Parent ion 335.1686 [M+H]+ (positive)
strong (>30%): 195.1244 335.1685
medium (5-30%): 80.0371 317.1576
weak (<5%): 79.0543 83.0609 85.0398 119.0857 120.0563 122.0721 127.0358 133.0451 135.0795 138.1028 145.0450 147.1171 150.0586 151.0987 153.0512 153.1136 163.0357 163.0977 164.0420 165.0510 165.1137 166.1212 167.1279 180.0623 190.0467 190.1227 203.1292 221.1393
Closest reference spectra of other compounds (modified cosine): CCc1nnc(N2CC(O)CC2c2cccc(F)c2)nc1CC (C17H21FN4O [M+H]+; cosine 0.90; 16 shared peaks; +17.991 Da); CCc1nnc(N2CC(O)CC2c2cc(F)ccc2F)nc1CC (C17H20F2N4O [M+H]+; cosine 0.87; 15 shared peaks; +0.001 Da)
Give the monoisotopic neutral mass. 334.1605
State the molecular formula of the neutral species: C17H20F2N4O
Peak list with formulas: 317.1576 C17H19F2N4+, 195.1244 C9H15N4O+, 165.0510 C10H7F2+, 153.1136 C7H13N4+
Putative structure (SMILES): CCc1nnc(N2CC(O)CC2c2ccc(F)c(F)c2)nc1CC
Instrument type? Bruker timsTOF Pro 2
Energy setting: 20/40/60 eV combined
CCS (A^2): 177.7
